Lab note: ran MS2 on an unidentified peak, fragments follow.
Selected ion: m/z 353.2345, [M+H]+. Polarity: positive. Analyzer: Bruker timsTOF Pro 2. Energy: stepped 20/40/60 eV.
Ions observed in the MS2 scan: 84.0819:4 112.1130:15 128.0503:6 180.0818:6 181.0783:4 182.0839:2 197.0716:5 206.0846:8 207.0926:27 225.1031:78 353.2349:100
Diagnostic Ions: 84.0819 = tetrahydropyridinium (piperidine type)
Formula: C21H28N4O
Groups: amide; tertiary amine; aniline nitrogen; benzene ring; pyridine; piperidine; pyrrolidine
Smiles: CCN1CCCC(NC(=O)c2cc3ccccc3nc2N2CCCC2)C1
